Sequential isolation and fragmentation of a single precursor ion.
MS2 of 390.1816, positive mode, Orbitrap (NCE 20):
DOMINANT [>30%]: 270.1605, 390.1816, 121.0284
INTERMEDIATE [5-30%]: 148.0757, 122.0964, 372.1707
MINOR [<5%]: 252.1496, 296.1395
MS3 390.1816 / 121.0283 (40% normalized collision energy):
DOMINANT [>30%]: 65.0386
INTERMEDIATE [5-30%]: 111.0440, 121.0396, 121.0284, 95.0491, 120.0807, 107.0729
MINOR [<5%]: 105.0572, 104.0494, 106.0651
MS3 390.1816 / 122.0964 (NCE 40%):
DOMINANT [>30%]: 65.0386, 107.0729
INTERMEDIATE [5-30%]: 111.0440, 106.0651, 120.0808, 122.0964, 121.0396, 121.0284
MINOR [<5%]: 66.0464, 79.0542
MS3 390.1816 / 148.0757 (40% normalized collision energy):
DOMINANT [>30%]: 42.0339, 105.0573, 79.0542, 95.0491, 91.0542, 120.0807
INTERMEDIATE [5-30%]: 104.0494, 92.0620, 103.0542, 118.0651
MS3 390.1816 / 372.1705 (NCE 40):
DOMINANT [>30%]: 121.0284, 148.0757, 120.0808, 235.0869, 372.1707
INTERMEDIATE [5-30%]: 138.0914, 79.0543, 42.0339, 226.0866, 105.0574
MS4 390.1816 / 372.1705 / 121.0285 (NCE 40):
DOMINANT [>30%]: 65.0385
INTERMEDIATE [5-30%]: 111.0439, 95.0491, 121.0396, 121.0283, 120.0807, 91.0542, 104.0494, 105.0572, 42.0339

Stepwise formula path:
C23H24N3O3+, minus C16H19N3O gives C7H5O2+
C23H24N3O3+, minus C15H12N2O3 gives C8H12N+
C23H24N3O3+, minus C14H14N2O2 gives C9H10NO+
C23H24N3O3+, minus H2O gives C23H22N3O2+, minus C16H17N3 gives C7H5O2+
1. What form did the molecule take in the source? [M+H]+
2. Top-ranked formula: C23H23N3O3
3. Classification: Anilides
4. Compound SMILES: Cc1ccc(NC(=O)c2cccc(N(C)C)c2)cc1NC(=O)c1ccc(O)cc1
